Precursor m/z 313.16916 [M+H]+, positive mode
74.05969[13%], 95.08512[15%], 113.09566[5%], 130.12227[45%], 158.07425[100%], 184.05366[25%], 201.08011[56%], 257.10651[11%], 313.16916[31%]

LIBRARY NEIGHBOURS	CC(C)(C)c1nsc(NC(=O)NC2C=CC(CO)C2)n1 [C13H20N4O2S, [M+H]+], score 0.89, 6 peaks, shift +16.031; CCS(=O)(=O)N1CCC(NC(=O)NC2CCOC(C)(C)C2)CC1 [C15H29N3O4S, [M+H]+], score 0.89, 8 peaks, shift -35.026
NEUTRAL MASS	312.1620
FORMULA	C14H24N4O2S
RDBE	5
GROUPS	urea
SMILES	CC1(C)CC(NC(=O)Nc2nnc(C(C)(C)C)s2)CCO1
INSTRUMENT	Orbitrap ID-X
COLLISION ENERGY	NCE 20%
